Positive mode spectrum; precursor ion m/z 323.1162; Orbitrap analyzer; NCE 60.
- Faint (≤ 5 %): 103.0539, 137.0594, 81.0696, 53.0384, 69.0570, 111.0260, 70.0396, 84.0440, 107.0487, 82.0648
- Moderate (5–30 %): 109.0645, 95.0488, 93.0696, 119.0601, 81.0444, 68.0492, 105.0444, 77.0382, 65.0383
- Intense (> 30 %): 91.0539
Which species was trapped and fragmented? [M+H]+. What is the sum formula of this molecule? C14H18N4O3S. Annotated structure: COc1ccc(C)cc1S(=O)(=O)N1CCC(n2ccnn2)C1.
